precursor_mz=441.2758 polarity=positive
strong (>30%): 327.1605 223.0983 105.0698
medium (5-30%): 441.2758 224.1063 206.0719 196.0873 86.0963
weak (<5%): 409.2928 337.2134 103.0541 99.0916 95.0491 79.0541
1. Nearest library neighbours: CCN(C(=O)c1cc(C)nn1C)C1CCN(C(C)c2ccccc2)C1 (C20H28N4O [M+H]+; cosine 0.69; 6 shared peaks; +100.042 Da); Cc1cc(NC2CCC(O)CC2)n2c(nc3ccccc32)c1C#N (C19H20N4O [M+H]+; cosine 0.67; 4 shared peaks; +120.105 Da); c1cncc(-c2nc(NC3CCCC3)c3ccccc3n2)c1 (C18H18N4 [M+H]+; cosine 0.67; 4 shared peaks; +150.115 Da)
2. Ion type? [M+H]+
3. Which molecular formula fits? C27H32N6
4. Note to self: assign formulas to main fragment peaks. 327.1605 C21H19N4+; 224.1063 C13H12N4+; 223.0983 C13H11N4+; 196.0873 C12H10N3+; 105.0698 C8H9+
5. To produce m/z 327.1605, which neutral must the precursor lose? C6H14N2
6. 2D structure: CCN1CCN(Cc2ccc(-c3cc4c(NC(C)c5ccccc5)ncnc4[nH]3)cc2)CC1
7. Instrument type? Orbitrap ID-X
8. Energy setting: NCE 20/30/60 merged
